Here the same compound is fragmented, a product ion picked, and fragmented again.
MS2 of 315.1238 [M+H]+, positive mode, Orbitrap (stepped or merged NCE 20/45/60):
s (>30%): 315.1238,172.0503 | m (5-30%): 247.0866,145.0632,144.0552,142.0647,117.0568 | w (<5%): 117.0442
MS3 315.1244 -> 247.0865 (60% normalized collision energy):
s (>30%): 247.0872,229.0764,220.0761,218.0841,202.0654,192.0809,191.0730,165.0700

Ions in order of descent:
C19H15N4O+ -(C3H4N2)-> C16H11N2O+
Formula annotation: C19H14N4O. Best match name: N-(2-naphthyl)-6-(1H-pyrazol-1-yl)nicotinamide. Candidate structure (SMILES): O=C(Nc1ccc2ccccc2c1)c1ccc(-n2cccn2)nc1.
